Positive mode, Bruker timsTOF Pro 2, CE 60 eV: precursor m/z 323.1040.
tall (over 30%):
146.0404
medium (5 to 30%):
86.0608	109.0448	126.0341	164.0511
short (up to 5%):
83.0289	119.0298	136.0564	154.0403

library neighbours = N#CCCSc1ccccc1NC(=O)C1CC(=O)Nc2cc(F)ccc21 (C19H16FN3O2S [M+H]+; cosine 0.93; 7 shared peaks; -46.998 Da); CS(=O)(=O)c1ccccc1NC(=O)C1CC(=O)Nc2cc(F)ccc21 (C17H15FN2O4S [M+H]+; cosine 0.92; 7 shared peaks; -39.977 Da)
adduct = [M+H]+
candidate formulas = C15H15FN2O5 (+0.7 ppm), C17H19ClO4 (-1.4 ppm), C15H18ClF3O2 (+6.2 ppm), C15H15F5O2 (-7.8 ppm), C13H23ClN2OS2 (+8.4 ppm); 71 CHNOPSFCl formulas within 10 ppm
formula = C15H15FN2O5
precursor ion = C15H16FN2O5+
smiles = O=C1CC(C(=O)N2CCOC(C(=O)O)C2)c2ccc(F)cc2N1
name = 4-(7-fluoro-2-oxo-1,2,3,4-tetrahydroquinoline-4-carbonyl)morpholine-2-carboxylic acid
